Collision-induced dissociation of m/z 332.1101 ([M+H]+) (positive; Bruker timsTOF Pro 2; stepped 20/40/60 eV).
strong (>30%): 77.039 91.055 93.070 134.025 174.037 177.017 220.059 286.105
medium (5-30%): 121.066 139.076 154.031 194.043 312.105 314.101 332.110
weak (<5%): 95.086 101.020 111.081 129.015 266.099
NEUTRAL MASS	331.1031
PRECURSOR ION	C15H17F3NO4+
FORMULA	C15H16F3NO4
RDBE	7
SMILES	Cc1occ(C(F)(F)F)c1C(=O)NC1CC2CC(C(=O)O)CC21
NAME	rac-(1R,5R,6S)-6-[2-methyl-4-(trifluoromethyl)furan-3-amido]bicyclo[3.2.0]heptane-3-carboxylic acid
